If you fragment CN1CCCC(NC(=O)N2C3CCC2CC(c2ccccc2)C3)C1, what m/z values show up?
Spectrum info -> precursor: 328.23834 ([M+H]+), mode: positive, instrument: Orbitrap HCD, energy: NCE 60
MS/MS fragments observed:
TALL, over 30% at m/z 141.10267 98.09661 91.05437 70.06519.
MEDIUM, 5 to 30% at m/z 143.08604 129.07020 84.08088 67.05428.
SHORT, up to 5% at m/z 188.14412 117.07020 105.07002 96.08092.
